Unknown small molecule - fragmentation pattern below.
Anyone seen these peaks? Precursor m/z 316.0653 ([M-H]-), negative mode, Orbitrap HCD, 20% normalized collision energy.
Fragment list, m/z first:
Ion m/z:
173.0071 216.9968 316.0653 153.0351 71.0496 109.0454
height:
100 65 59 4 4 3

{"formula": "C13H16FNO5S", "smiles": "CCC1(O)CN(S(=O)(=O)c2cc(C(=O)O)cc(F)c2C)C1"}
